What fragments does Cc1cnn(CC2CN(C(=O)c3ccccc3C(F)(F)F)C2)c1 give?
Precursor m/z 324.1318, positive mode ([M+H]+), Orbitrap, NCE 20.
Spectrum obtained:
strong (>30%): 324.1316 [C16H17F3N3O+]
medium (5-30%): 153.1021
weak (<5%): 242.0787 [C12H11F3NO+]
